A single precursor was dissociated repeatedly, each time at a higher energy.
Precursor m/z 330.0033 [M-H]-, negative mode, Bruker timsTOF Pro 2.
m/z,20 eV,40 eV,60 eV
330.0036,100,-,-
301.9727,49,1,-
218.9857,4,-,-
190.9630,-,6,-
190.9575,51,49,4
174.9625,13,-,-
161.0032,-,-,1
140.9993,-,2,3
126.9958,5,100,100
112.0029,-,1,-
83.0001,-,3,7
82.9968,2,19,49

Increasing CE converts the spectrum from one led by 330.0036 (C13H13ClNO3S2-) to one led by 126.9958 (C6H4ClO-).
What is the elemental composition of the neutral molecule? C13H14ClNO3S2. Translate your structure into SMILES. C(C)Oc1ccc(Cl)cc1S(=O)(=O)NCc1cccs1. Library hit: 5-chloro-2-ethoxy-N-[(thiophen-2-yl)methyl]benzene-1-sulfonamide.
